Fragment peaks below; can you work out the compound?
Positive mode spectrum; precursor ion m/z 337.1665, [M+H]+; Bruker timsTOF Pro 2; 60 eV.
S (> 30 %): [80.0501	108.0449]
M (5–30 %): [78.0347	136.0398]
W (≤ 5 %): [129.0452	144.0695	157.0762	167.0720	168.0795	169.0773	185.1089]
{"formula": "C19H20N4O2", "smiles": "N1(c2ccccc2C#N)CCCC(NC(=O)Cn2ccccc2=O)C1"}
